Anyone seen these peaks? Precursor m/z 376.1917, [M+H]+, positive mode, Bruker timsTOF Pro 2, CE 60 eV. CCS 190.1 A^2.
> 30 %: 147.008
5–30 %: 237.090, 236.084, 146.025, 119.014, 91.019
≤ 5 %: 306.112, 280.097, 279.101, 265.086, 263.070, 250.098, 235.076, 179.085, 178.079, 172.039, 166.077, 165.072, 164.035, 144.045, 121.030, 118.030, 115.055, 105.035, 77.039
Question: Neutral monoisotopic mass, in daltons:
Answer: 375.1834
Question: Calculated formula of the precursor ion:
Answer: C24H26NO3+
Question: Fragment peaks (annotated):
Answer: 280.097 C17H14NO3+; 265.086 C17H13O3+; 237.090 C16H13O2+; 236.084 C16H12O2+; 235.076 C16H11O2+; 105.035 C7H5O+; 77.039 C6H5+
Question: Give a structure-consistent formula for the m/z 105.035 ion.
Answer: C7H5O+
Question: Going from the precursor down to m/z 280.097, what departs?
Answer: C7H12
Question: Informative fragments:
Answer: 105.035 = benzoyl, 77.039 = phenyl
Question: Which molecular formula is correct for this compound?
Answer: C24H25NO3
Question: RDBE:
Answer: 13
Question: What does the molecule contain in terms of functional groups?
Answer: amide; benzene ring
Question: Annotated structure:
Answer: Cc1c(-c2ccccc2)oc2c(C(=O)N(C(C)C)C3CCC3)cccc2c1=O
